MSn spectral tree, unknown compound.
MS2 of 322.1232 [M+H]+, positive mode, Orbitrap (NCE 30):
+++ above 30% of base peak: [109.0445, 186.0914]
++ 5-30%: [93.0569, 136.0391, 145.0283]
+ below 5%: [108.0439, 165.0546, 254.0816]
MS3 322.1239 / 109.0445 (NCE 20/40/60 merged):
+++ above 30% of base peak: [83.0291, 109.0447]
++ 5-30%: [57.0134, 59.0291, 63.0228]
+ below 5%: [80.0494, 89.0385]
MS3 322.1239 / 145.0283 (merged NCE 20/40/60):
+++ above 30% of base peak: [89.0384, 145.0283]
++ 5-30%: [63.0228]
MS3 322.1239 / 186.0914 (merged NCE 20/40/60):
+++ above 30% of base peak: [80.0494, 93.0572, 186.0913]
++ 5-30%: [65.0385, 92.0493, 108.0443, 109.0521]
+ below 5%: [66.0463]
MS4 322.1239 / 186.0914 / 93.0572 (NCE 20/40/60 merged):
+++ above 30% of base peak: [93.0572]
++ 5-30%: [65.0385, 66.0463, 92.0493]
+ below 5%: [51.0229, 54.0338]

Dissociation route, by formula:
C20H17FNO2+, minus C13H11NO2 gives C7H6F+
C20H17FNO2+, minus C8H5FO gives C12H12NO+, minus C6H5O gives C6H7N+
What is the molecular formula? C20H16FNO2. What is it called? 2-(3-fluorophenyl)-N-(2-phenoxyphenyl)acetamide. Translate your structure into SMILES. O=C(Cc1cccc(F)c1)Nc1ccccc1Oc1ccccc1.
